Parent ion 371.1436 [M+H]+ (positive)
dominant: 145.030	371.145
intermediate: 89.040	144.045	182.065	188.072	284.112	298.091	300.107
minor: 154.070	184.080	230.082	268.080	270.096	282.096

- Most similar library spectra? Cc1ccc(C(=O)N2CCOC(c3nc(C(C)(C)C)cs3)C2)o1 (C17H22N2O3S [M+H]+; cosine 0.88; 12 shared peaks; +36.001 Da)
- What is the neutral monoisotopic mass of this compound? 370.1351
- What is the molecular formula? C20H22N2O3S
- Give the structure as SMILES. CC(C)(C)c1csc(C2CN(C(=O)c3cc4ccccc4o3)CCO2)n1
- Instrument: Bruker timsTOF Pro 2
- CE: 20/40/60 eV combined
- CCS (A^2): 186.5
